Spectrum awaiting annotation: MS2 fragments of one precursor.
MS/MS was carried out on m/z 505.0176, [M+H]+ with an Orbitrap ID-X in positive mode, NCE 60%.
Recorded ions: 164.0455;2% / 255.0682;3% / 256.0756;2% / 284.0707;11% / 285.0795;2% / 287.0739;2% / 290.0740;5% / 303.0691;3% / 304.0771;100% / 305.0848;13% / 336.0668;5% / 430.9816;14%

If [M+H]+ is correct, the neutral compound is 505.0176 - 1.0073 = 504.0103 Da.
The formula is C17H15F2IN4O4 (-0.6 ppm, RDBE 11).
Main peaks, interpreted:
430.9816 C14H10F2IN4O2+, loss of C3H6O2 (methyl acetate or propionic acid)
305.0848 C14H11F2N4O2+, loss of C3H5IO2
Our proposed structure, c1nc2c(c(Nc3ccc(I)cc3F)c(F)c(=O)n2C)c(=O)n1CC(O)CO, matches the formula C17H15F2IN4O4.
Assigned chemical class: Pyridopyrimidines / Pyrido2,3-dpyrimidines
